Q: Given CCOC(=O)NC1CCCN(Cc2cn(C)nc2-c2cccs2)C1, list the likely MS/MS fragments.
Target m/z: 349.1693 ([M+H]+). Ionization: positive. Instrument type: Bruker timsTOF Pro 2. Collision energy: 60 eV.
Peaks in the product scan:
strong (>30%): 136.0224 177.0487 [C9H9N2S+] 110.0069 109.0112 133.0770 [C8H9N2+]
medium (5-30%): 150.0378 117.0582 144.0683 [C9H8N2+]
